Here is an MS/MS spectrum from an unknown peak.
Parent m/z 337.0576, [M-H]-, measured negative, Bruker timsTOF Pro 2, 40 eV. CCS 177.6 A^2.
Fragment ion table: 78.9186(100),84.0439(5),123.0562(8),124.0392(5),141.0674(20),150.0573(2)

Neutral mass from [M-H]-: 337.0576 + 1.0073 = 338.0649 Da.
Allowing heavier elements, C15H19BrN2O2 fits at +5.6 ppm (RDBE 7).
Fragment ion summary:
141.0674 C6H9N2O2-, loss of C9H9Br
124.0392 C6H6NO2-, loss of C9H12BrN
123.0562 C6H7N2O-, loss of C9H11BrO
84.0439 C4H6NO-, loss of C11H12BrNO
78.9186 Br-, loss of C15H18N2O2; bromide
Proposed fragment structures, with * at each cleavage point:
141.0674 *NC(=O)CNC(=O)C1CC1
124.0392 *C(=O)CNC(=O)C1CC1
84.0439 *NC(=O)C1CC1
All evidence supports C15H19BrN2O2 with the connectivity CC(Cc1ccc(Br)cc1)NC(=O)CNC(=O)C1CC1.
